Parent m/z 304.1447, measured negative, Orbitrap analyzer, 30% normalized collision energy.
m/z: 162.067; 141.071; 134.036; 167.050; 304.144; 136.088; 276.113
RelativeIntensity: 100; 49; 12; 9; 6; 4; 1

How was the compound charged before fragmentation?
[M-H]-
Theoretical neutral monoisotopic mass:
305.1528
Based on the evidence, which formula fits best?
C19H19N3O
Peak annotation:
162.067 C8H8N3O-, 141.071 C11H9-, 134.036 C6H4N3O-
Double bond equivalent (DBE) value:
12
Inferred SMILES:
O=C(Cc1ccc2ccccc2c1)Nc1cc(C2CCC2)[nH]n1
So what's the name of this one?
CDK5 inhibitor 20-223
